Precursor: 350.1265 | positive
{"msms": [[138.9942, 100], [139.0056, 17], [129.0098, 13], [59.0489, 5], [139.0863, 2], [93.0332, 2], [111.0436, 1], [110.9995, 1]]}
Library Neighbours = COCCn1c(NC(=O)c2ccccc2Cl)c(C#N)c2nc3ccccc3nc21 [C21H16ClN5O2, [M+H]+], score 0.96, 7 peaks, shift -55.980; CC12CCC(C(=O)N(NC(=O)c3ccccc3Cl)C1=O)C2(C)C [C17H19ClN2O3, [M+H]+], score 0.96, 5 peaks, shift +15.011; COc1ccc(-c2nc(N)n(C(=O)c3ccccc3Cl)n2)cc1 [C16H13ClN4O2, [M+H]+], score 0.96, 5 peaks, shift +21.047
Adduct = [M+H]+
Candidate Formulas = C17H20ClN3O3 (-0.3 ppm), C11H21F2NO9 (+2.3 ppm), C15H24FNO3S2 (+3.0 ppm); 36 CHNOPSFCl formulas within 5 ppm
Formula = C17H20ClN3O3
Precursor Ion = C17H21ClN3O3+
Smiles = COCCn1cc(C2OCCC2NC(=O)c2ccc(Cl)cc2)cn1
Instrument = Orbitrap ID-X
Collision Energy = 60% (normalized)
